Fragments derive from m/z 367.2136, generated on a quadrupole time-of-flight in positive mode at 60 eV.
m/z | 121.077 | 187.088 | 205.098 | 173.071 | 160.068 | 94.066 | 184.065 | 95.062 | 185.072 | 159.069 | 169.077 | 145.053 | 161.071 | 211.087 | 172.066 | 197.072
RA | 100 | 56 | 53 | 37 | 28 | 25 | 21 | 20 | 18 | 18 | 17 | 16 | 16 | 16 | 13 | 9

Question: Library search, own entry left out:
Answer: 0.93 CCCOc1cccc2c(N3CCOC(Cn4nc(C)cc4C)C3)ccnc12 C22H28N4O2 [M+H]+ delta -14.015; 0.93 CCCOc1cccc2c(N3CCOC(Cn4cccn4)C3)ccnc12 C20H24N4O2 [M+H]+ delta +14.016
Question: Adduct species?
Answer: [M+H]+
Question: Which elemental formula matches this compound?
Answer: C21H26N4O2
Question: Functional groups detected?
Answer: benzene ring, pyridine, morpholine, pyrazole
Question: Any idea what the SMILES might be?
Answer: CCCOc1cccc2c(N3CCOC(Cn4cc(C)cn4)C3)ccnc12
Question: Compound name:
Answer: 4-{2-[(4-methyl-1H-pyrazol-1-yl)methyl]morpholin-4-yl}-8-propoxyquinoline
